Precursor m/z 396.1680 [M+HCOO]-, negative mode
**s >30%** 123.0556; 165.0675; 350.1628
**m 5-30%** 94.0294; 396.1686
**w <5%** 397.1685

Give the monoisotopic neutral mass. 351.1695. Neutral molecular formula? C19H21N5O2. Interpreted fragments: 350.1628 C19H20N5O2-, 165.0675 C8H9N2O2-, 123.0556 C6H7N2O-, 94.0294 C5H4NO-. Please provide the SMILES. CC(=O)NCc1cc(OC2CCN(c3ccc(C#N)c(C)n3)C2)ccn1. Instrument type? Bruker timsTOF Pro 2. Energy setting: stepped 20/40/60 eV. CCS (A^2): 202.7.
